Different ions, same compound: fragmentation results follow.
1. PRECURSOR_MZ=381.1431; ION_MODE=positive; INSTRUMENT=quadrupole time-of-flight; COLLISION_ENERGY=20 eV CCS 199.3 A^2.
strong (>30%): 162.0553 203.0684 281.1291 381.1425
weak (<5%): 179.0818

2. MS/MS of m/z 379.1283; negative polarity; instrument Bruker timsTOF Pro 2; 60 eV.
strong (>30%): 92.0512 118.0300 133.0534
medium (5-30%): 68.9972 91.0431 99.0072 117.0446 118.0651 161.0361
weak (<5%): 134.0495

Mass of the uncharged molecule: 380.1358 from 381.1431 as [M+H]+, 380.1356 from 379.1283 as [M-H]-.
FORMULA	C19H19F3N2O3
FRAGMENTS	from the [M+H]+ precursor, 203.0684 C10H10F3O+; 162.0553 C9H8NO2+
SMILES	CC(=O)Nc1ccc(C(=O)NCc2ccc(COCC(F)(F)F)cc2)cc1
NAME	4-acetamido-N-({4-[(2,2,2-trifluoroethoxy)methyl]phenyl}methyl)benzamide
